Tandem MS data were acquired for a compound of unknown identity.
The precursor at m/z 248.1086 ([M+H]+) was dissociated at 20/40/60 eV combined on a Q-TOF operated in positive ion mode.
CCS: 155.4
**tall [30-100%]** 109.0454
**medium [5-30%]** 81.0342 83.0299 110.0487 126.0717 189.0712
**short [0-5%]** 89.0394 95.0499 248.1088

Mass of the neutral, [M+H]+ basis: 248.1086 - 1.0073 = 247.1013 Da
Accurate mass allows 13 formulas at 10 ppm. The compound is C14H14FNO2 (+1.9 ppm, 8 rings plus double bonds).
Product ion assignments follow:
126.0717 C7H9FN+, loss of C7H6O2
109.0454 C7H6F+, loss of C7H9NO2; fluorobenzyl
Give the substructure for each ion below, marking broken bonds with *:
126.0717 *NCc1ccccc1F
109.0454 *Cc1ccccc1F
Solution: N-[(2-fluorophenyl)methyl]-3-(furan-2-yl)propanamide (C14H14FNO2), SMILES O=C(CCc1ccco1)NCc1ccccc1F.
